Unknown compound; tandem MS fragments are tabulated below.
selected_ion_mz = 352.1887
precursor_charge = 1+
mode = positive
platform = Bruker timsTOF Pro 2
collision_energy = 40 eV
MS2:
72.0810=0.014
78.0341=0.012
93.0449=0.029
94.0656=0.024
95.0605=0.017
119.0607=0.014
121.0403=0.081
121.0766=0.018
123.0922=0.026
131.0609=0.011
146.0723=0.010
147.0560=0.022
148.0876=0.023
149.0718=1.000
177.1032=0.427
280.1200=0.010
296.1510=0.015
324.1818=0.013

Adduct [M+H]+ -> M = 352.1887 - 1.0073 = 351.1814 Da
10 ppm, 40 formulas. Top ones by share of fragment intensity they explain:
C15H22FN7O2 -1.4 ppm, 100%
C18H21N7O +1.9 ppm, 100%
C16H26N5O2P -2.8 ppm, 99%
C17H25N3O5 +5.7 ppm, 100%
No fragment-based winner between C18H21N7O and C17H25N3O5; C18H21N7O is assigned (+1.9 ppm, RDBE 12).
So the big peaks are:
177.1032 C10H13N2O+, loss of C8H9N5
149.0718 C8H9N2O+, loss of C10H13N5
121.0403 C6H5N2O+, loss of C12H17N5
Match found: C18H21N7O / C(C)N(CC)c1ccc(C(=O)Nc2ccc(C)c(-n3cnnn3)c2)cn1
